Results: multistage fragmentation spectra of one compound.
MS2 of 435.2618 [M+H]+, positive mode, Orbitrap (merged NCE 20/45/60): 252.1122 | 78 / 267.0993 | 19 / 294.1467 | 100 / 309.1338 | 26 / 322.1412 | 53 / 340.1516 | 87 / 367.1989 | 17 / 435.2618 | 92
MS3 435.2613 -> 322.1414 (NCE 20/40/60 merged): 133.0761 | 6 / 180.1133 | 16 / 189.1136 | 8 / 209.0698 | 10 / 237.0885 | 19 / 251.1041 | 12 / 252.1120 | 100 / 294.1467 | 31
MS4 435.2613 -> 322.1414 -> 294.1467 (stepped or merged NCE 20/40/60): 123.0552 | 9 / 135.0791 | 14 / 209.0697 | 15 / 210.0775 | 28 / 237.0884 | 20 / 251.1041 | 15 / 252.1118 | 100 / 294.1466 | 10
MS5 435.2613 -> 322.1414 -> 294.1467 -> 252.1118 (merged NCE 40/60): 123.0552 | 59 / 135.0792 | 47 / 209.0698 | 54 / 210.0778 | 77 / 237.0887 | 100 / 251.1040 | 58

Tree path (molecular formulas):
C23H31N8O+ -(C7H15N)-> C16H16N7O+ -(CO)-> C15H16N7+ -(C2H4N)-> C13H12N6+
{"formula": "C23H30N8O", "class": "Diazinanes / Piperazines", "smiles": "CN(C)C(=O)c1cc2cnc(Nc3ccc(N4CCNCC4)cn3)nc2n1C1CCCC1", "name": "Ribociclib"}
